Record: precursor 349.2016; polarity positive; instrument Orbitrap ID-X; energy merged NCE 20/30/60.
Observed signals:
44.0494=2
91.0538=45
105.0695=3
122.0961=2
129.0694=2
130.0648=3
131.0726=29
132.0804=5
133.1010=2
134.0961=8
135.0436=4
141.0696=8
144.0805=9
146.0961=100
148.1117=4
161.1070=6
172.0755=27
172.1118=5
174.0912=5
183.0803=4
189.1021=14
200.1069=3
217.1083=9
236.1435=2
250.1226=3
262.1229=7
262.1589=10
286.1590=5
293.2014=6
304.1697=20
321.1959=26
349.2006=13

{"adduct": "[M+H]+", "precursor_ion": "C21H25N4O+", "formula": "C21H24N4O", "rdbe": "12", "smiles": "C(Cc1ccccc1)C(C)NC(=O)c1cn(-c2ccc(C)c(C)c2)nn1"}
